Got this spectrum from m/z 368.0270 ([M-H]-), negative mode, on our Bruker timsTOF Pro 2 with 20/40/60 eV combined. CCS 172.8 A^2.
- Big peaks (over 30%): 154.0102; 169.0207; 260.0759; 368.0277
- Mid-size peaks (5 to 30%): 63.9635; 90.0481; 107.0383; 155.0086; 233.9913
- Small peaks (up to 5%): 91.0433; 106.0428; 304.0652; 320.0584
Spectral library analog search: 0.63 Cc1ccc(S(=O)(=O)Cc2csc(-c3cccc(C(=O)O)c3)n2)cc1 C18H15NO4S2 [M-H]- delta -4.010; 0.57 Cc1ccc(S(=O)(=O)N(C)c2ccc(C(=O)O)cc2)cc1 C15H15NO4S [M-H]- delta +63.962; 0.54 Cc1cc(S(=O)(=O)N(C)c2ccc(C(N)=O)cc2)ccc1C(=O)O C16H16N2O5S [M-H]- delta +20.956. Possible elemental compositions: C18H9ClF5N (-0.2 ppm), C15H15NO6S2 (+0.5 ppm), C14H15Cl2F2NO4 (-0.9 ppm), C10H11Cl2F2N7O2 (+6.3 ppm), C8H15F3N3O6PS (-7.7 ppm); 157 CHNOPSFCl formulas within 10 ppm. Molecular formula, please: C15H15NO6S2. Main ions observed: 233.9913 C7H8NO4S2-, 169.0207 C7H7NO2S-, 154.0102 C7H6O2S-, 90.0481 C7H6-, 63.9635 O2S-. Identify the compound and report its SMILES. CS(=O)(=O)c1ccc(S(=O)(=O)NCc2ccc(C(=O)O)cc2)cc1.
